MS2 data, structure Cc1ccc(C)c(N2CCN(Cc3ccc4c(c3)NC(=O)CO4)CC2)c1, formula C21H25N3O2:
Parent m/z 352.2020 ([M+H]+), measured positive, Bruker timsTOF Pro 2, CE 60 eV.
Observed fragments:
- (134.0608 100)
- (162.0558 47)
- (132.0450 25)
- (106.0657 16)
- (77.0388 10)
- (79.0545 9)
- (148.1128 4)
- (91.0546 2)
- (65.0386 2)
